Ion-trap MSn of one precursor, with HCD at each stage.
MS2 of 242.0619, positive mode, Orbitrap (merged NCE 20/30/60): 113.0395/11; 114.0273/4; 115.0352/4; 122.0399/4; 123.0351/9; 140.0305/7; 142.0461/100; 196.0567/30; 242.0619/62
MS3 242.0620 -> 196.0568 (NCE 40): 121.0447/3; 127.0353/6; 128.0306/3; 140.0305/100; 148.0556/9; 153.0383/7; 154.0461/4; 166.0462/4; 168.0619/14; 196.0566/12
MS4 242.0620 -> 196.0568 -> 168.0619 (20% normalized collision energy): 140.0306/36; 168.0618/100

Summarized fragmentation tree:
C11H10F2NO3+ -(CH2O2)-> C10H8F2NO+ -(CO)-> C9H8F2N+
1. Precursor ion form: [M+H]+
2. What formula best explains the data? C11H9F2NO3
3. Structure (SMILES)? c1(F)ccc(N2CC(C(=O)O)CC2=O)c(F)c1
